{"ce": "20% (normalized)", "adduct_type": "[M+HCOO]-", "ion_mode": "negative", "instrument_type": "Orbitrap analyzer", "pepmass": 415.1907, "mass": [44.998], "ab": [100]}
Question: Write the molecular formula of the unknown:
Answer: C18H30N2O4S
Question: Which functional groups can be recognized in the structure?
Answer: amide; sulfone; piperazine
Question: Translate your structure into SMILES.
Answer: O=C(CCC1CCCCC1)N1CCN(C(=O)C2CCS(=O)(=O)C2)CC1
